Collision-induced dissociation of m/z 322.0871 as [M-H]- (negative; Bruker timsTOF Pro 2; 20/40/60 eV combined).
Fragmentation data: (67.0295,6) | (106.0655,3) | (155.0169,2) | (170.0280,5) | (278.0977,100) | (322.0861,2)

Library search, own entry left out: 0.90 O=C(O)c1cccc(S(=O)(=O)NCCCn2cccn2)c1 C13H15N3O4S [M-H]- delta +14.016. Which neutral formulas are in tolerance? C14H17N3O4S (+1.2 ppm), C9H15ClF5N5 (+2.4 ppm), C9H12F3N7O3 (-3.1 ppm), C16H19Cl2N3 (-3.8 ppm), C8H17ClF3N5O3 (-8.7 ppm); 63 CHNOPSFCl formulas within 10 ppm. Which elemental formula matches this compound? C14H17N3O4S. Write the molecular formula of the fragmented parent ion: C14H16N3O4S-. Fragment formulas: 278.0977 C13H16N3O2S-, 170.0280 C7H8NO2S-, 67.0295 C3H3N2-. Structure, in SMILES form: c1(C)cccc(S(=O)(=O)NCCCn2cccn2)c1C(=O)O.
